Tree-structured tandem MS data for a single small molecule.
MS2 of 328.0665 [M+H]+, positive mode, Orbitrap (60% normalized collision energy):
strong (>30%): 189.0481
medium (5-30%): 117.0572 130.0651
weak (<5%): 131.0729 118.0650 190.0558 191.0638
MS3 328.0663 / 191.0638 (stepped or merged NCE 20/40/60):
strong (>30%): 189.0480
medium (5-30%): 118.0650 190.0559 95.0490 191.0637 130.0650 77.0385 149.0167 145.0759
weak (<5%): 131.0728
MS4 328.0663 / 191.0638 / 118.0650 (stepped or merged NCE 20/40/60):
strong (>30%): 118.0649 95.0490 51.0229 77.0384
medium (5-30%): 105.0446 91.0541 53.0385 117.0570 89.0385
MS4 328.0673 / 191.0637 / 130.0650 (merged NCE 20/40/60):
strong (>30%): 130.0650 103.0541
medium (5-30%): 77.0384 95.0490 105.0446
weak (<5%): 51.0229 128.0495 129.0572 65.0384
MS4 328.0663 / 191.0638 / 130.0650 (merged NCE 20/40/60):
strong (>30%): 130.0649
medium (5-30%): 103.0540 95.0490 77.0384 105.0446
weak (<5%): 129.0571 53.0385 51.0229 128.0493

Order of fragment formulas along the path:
C17H15ClN3S+, minus C7H4ClN gives C10H11N2S+, minus CH3NS gives C9H8N+
C17H15ClN3S+, minus C7H4ClN gives C10H11N2S+, minus CH3NS gives C9H8N+
FORMULA	C17H14ClN3S
SMILES	Cc1csc(=NN=Cc2ccccc2Cl)n1-c1ccccc1
